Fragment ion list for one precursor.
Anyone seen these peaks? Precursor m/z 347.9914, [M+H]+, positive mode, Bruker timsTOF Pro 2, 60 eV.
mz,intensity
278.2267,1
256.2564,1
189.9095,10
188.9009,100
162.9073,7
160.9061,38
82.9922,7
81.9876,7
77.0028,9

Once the [M+H]+ adduct is accounted for, M = 347.9914 - 1.0073 = 346.9841 Da.
The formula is C12H14BrNO4S (+4.1 ppm, RDBE 6).
Fragment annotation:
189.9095 C5H3BrOS+, loss of C7H12NO3
188.9009 C5H2BrOS+, loss of C7H13NO3
160.9061 C4H2BrS+, loss of C8H13NO4
81.9876 C4H2S+, loss of C8H13BrNO4
Substructures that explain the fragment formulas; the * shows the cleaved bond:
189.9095 *C(=O)c1sccc1Br
188.9009 *C(=O)c1sccc1Br
160.9061 *c1sccc1Br
81.9876 *c1ccsc1*
Identification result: 2-[1-(3-bromothiophen-2-yl)-N-(oxan-4-yl)formamido]acetic acid (C12H14BrNO4S) with SMILES O=C(O)CN(C(=O)c1sccc1Br)C1CCOCC1.
